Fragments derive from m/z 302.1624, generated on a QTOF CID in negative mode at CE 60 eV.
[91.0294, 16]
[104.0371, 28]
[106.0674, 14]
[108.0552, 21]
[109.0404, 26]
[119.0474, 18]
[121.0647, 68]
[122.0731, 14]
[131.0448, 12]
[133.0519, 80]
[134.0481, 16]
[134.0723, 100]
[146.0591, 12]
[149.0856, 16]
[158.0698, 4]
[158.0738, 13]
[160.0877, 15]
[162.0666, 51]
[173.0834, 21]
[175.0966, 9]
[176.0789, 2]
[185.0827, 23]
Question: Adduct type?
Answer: [M-H]-
Question: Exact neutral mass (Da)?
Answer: 303.1695
Question: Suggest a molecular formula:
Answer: C15H21N5O2
Question: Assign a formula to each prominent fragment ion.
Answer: 162.0666 C8H8N3O-; 134.0723 C7H8N3-; 133.0519 C6H5N4-; 109.0404 C5H5N2O-; 104.0371 C6H4N2-
Question: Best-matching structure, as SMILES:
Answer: O(C)C1CC(c2nc(C3CC3)n[nH]2)N(Cc2cc(C)no2)C1
